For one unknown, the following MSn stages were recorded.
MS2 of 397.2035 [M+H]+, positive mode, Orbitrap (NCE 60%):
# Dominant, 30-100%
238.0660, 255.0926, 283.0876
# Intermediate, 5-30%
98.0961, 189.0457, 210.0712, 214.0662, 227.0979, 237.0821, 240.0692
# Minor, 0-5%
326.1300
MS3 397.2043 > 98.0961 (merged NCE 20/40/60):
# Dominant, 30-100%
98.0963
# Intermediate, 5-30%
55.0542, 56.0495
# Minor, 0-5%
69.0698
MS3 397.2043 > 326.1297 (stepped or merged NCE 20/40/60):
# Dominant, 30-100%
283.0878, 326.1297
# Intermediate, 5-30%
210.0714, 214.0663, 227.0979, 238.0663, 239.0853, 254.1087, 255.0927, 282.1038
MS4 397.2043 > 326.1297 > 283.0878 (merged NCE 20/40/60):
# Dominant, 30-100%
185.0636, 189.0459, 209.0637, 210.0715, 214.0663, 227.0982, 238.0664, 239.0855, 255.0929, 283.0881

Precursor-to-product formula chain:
C22H26FN4O2+ -(C16H14FN3O2)-> C6H12N+
C22H26FN4O2+ -(C4H9N)-> C18H17FN3O2+ -(C2H5N)-> C16H12FN2O2+
Formula: C22H25FN4O2
Smiles: Cc1[nH]c(C=C2C(=O)Nc3ccc(F)cc32)c(C)c1C(=O)NCCN1CCCC1
Name: Toceranib
